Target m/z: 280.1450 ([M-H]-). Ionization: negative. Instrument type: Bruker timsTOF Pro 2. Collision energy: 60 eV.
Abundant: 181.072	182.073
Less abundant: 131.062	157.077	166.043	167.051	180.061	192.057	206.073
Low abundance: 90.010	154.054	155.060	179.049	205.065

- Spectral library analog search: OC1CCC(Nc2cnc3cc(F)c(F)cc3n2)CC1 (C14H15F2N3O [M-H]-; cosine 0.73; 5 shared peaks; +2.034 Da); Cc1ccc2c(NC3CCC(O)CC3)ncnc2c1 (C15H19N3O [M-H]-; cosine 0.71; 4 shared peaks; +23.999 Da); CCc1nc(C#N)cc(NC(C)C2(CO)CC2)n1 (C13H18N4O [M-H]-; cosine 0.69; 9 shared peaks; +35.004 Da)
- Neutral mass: 281.1528
- Possible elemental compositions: C17H19N3O (-1.9 ppm), C12H19F4N3 (+2.7 ppm), C9H21ClFN7 (-2.9 ppm); 13 CHNOPSFCl formulas within 10 ppm
- Neutral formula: C17H19N3O
- Proposed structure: Cc1ccc2ncc(C#N)c(NC3CC(O)C3(C)C)c2c1
